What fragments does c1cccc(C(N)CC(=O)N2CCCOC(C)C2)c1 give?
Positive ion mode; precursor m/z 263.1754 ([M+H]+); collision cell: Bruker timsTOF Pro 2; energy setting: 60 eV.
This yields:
major (>30%) | 77.0402 [C6H5+], 79.0557 [C6H7+], 84.0455 [C4H6NO+], 103.0550 [C8H7+], 106.0664 [C7H8N+]
moderate (5-30%) | 86.0610 [C4H8NO+], 91.0554 [C7H7+], 105.0711 [C8H9+]
minor (<5%) | 72.0816 [C4H10N+], 80.0513 [C5H6N+], 81.0590 [C5H7N+], 94.0657 [C6H8N+], 98.0971 [C6H12N+], 114.0921 [C6H12NO+], 131.0499 [C9H7O+]
CCS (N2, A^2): 165.0
